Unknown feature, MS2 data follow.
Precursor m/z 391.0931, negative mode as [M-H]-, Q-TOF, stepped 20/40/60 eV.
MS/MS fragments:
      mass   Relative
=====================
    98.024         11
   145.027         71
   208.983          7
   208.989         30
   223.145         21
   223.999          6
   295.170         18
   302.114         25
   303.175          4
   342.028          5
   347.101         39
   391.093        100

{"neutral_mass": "392.1018", "precursor_ion": "C16H18F3N2O4S-", "neutral_losses": "CO2 (carbon dioxide) to 347.101", "formula": "C16H19F3N2O4S", "smiles": "O=C(O)C(C1CC1)N1CCN(S(=O)(=O)c2cccc(C(F)(F)F)c2)CC1"}
